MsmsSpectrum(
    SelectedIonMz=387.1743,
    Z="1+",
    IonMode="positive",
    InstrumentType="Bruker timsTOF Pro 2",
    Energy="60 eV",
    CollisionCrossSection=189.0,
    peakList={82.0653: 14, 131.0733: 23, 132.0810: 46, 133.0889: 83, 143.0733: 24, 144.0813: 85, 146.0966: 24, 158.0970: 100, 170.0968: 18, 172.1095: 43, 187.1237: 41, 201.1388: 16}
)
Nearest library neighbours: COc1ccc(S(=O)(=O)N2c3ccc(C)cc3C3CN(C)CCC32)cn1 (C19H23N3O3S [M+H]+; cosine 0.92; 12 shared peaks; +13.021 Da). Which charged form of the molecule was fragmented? [M+H]+. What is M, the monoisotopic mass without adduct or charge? 386.1664. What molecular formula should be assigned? C21H26N2O3S. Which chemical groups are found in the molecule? methoxy, tertiary amine, aniline nitrogen, sulfonamide, benzene ring, piperidine. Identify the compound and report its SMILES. COc1ccc(C)cc1S(=O)(=O)N1c2ccc(C)cc2C2CN(C)CCC21.
